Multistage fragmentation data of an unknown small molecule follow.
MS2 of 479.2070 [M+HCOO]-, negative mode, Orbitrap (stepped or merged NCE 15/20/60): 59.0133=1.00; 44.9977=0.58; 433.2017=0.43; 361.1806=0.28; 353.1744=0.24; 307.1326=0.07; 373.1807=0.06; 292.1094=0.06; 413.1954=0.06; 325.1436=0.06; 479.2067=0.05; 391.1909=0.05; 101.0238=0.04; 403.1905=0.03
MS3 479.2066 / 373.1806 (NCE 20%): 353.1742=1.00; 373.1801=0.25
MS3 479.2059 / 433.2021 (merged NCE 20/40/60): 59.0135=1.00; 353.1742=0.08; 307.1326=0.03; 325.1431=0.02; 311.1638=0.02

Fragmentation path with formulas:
C25H32FO8-, minus CH2O2 gives C24H30FO6-
{"formula": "C24H31FO6", "smiles": "CC(=O)OCC(=O)C1(O)C(C)CC2C3CCC4=CC(=O)C=CC4(C)C3(F)C(O)CC21C", "name": "Dexamethasone acetate"}
